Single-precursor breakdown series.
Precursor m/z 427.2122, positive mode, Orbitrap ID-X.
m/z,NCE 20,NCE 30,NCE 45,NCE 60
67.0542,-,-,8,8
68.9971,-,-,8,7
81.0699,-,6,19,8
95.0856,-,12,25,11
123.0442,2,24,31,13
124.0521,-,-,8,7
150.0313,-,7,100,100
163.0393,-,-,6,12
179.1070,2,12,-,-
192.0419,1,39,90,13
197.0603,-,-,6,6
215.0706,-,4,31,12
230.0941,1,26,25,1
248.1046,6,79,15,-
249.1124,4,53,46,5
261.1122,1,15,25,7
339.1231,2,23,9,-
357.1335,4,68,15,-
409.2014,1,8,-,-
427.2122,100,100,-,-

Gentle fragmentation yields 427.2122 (C25H31O6+) as the main ion, while stronger fragmentation makes 150.0313 (C8H6O3+) the main ion.
ADDUCT: [M+H]+
FRAGMENTS: 357.1335 C20H21O6+, 339.1231 C20H19O5+, 249.1124 C14H17O4+, 248.1046 C14H16O4+, 230.0941 C14H14O3+, 215.0706 C13H11O3+, 192.0419 C10H8O4+, 179.1070 C11H15O2+
FORMULA: C25H30O6
SMILES: CCCCCc1cc2cc(O)cc(Oc3c(O)cc(O)cc3CCCCC)c2c(=O)o1
